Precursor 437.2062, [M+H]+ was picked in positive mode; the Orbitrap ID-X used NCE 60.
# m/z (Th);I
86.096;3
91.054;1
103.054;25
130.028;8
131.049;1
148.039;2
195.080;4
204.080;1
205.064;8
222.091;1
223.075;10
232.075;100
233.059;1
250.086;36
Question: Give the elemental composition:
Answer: C25H28N2O5
Question: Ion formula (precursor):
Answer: C25H29N2O5+
Question: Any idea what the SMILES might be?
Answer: CCOC(=O)C(CC(C)C)NC(=O)C(Cc1ccccc1)N1C(=O)c2ccccc2C1=O
